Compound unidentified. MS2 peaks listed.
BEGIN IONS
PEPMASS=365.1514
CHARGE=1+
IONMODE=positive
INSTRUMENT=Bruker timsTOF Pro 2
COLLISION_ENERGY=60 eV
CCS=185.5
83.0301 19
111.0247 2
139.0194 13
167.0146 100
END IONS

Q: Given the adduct [M+H]+, what is the neutral mass? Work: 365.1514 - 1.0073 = 364.1441 Da.
Of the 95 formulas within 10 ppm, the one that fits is C18H21FN2O5 (+1.8 ppm, RDBE 9).
Explained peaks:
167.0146 C8H4FO3+, loss of C10H18N2O2
139.0194 C7H4FO2+, loss of C11H18N2O3
The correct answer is 3-fluoro-4-[3-(morpholine-4-carbonyl)piperidine-1-carbonyl]benzoic acid, C18H21FN2O5, SMILES C(=O)(C1CCCN(C(=O)c2ccc(C(=O)O)cc2F)C1)N1CCOCC1.
